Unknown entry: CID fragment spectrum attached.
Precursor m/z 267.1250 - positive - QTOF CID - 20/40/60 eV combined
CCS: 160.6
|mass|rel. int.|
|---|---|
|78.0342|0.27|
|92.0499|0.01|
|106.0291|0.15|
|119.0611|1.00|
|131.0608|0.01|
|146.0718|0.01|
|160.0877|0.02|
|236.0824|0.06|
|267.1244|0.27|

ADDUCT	[M+H]+
PRECURSOR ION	C15H15N4O+
FRAGMENTS	236.0824 C14H10N3O+; 119.0611 C7H7N2+; 106.0291 C6H4NO+; 78.0342 C5H4N+
FORMULA	C15H14N4O
SMILES	CN(C(=O)c1cccnc1)c1nc2ccccc2n1C
